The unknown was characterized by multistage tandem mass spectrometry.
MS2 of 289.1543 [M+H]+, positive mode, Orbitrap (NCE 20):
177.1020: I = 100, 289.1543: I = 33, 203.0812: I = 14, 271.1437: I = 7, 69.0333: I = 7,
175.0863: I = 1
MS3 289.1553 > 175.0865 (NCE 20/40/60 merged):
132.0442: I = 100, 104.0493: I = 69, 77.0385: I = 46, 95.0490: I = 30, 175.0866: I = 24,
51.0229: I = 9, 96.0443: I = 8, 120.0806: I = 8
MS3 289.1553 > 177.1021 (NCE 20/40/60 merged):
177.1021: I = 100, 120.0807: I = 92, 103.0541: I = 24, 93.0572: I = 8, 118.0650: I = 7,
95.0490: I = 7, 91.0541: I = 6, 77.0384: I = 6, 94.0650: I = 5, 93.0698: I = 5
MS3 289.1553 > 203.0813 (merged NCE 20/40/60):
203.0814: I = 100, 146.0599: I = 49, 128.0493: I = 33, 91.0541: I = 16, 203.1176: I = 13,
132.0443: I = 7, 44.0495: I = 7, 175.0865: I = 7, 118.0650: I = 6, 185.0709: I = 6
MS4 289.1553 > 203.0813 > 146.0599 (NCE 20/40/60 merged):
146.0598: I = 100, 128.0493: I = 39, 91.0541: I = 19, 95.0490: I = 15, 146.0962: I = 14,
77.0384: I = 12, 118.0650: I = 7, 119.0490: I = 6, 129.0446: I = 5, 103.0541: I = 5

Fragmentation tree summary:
C16H21N2O3+ -(C6H10O2)-> C10H11N2O+
C16H21N2O3+ -(C6H8O2)-> C10H13N2O+
C16H21N2O3+ -(C5H10O)-> C11H11N2O2+ -(C2H3NO)-> C9H8NO+
1. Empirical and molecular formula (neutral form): C16H20N2O3
2. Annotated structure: CC1OCCC1C(=O)Nc1ccc2c(c1)C(=O)N(C)CC2
